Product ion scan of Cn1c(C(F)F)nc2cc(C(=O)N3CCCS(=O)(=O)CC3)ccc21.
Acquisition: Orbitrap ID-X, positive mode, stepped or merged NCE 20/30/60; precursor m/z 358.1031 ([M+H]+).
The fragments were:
above 30% of base peak: 209.0524
5-30%: 130.0523 / 181.0570 / 199.0675 / 358.1029
below 5%: 131.0600 / 163.0664 / 182.0648
